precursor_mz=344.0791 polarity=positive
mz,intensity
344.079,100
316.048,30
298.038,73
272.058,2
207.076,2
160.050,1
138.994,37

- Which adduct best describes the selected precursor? [M+H]+
- Monoisotopic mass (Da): 343.0724
- Which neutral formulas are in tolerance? C17H14ClN3O3 (-1.6 ppm), C12H11F2N5O5 (-2.9 ppm), C11H19Cl2F4NO2 (-3.1 ppm), C10H14ClN9OS (-3.6 ppm), C12H16F3NO5S (+4.9 ppm); 45 CHNOPSFCl formulas within 5 ppm
- What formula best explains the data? C17H14ClN3O3
- Resolved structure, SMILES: CCOC(=O)c1cnn2ccc(NC(=O)c3ccccc3Cl)cc12
- MS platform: Orbitrap ID-X
- Energy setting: NCE 20%
